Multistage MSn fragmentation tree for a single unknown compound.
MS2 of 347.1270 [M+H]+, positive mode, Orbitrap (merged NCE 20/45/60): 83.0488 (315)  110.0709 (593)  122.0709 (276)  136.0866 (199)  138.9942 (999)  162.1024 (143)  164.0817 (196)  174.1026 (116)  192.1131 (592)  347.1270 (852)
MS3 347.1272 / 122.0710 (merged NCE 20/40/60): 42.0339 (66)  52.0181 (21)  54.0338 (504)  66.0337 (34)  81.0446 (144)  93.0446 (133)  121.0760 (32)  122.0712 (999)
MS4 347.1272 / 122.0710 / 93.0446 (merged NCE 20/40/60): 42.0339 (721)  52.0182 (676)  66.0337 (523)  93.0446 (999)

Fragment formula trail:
C17H20ClN4O2+, minus C11H12ClNO2 gives C6H8N3+, minus CH3N gives C5H5N2+
- Suggest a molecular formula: C17H19ClN4O2
- Annotated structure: Cc1nccc(NC2COCCC2NC(=O)c2ccc(Cl)cc2)n1
